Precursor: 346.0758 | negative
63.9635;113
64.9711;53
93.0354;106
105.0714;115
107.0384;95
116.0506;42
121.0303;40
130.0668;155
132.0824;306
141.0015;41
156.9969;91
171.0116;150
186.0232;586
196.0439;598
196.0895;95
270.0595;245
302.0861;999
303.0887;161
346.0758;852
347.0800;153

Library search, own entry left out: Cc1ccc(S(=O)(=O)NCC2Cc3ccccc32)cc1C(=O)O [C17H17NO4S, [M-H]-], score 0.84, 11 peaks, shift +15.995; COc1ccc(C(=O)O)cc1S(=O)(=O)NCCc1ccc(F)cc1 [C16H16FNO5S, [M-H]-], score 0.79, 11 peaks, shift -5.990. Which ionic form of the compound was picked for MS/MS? [M-H]-. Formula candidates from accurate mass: C9H19ClFN5O4S (+0.1 ppm), C17H17NO5S (+1.0 ppm), C15H11F6N3 (-7.6 ppm); 85 CHNOPSFCl formulas within 10 ppm. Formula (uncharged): C17H17NO5S. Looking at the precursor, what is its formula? C17H16NO5S-. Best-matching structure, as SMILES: COc1ccc(C(=O)O)cc1S(=O)(=O)NCC1Cc2ccccc21. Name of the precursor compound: 3-[({bicyclo[4.2.0]octa-1,3,5-trien-7-yl}methyl)sulfamoyl]-4-methoxybenzoic acid. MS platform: Bruker timsTOF Pro 2. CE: 20/40/60 eV combined. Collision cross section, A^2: 185.7.
